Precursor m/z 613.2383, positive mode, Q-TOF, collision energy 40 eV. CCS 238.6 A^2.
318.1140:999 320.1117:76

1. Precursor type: [2M+Na]+
2. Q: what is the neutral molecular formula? C15H21NO3S
3. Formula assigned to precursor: C30H42N2NaO6S2+
4. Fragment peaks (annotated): 318.1140 C15H21NNaO3S+
